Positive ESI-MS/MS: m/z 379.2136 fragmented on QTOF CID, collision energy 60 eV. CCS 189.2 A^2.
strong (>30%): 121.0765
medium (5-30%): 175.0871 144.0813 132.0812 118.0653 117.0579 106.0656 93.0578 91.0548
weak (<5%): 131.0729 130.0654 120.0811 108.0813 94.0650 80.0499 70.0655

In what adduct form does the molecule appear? [M+H]+. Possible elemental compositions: C22H26N4O2 (+2.0 ppm), C21H31ClN2O2 (-2.9 ppm), C11H26N10O5 (-6.5 ppm), C15H31FN6S2 (+7.3 ppm), C20H25F3N4 (+8.4 ppm); 52 CHNOPSFCl formulas within 10 ppm. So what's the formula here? C22H26N4O2. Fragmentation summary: 132.0812 C9H10N+; 121.0765 C7H9N2+; 118.0653 C8H8N+. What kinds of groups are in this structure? amide, lactam, aniline nitrogen, benzene ring, pyridine, pyrrolidine. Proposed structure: CN1C(=O)CC(C(=O)N2CCC(N(C)c3ccccc3)C2)C1c1cccnc1.
